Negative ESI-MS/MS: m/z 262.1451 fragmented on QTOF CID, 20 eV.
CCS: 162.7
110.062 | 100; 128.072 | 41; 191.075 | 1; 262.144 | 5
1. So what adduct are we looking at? [M-H]-
2. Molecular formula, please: C15H21NO3
3. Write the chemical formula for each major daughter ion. 128.072 C6H10NO2-, 110.062 C6H8NO-
4. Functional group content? amide; alcohol; benzene ring
5. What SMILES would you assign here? c1cccc(CC(CO)NC(=O)C2CC(C)(O)C2)c1
